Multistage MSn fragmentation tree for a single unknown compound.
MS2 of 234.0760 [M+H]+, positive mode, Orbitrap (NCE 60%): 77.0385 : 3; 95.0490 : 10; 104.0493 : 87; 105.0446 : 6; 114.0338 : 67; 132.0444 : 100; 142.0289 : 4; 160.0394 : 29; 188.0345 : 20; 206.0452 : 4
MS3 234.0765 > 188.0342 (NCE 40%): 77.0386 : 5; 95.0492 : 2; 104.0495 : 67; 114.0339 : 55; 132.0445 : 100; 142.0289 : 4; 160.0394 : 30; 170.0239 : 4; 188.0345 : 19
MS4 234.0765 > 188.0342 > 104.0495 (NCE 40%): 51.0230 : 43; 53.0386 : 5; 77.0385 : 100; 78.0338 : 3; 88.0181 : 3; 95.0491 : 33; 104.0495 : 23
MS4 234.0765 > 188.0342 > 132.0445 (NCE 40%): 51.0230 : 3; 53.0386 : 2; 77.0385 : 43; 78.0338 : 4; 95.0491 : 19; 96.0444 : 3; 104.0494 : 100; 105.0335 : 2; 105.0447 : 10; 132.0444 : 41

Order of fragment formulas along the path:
C12H12NO4+ -(C2H6O)-> C10H6NO3+ -(C3O3)-> C7H6N+
C12H12NO4+ -(C2H6O)-> C10H6NO3+ -(C2O2)-> C8H6NO+
Formula	C12H11NO4
Smiles	CCOC(=O)C1C(=O)C(=O)Nc2ccccc21
